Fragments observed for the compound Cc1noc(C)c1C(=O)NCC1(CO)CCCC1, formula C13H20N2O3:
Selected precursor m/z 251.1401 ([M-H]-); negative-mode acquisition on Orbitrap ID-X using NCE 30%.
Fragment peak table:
Abundant [above 30% of base peak]: 96.0446 [C5H6NO-]	97.0650 [C6H9O-]	154.0861 [C8H12NO2-]	251.1385 [C13H19N2O3-]
Less abundant [5-30%]: 41.9979 [CNO-]	112.0394 [C5H6NO2-]	138.0424 [C6H6N2O2-]	139.0502 [C6H7N2O2-]	151.0500 [C7H7N2O2-]	164.1069	194.1173	209.1279 [C11H17N2O2-]	221.1279 [C12H17N2O2-]	249.1229
Low abundance [below 5%]: 83.0130 [C4H3O2-]	126.0553 [C6H8NO2-]
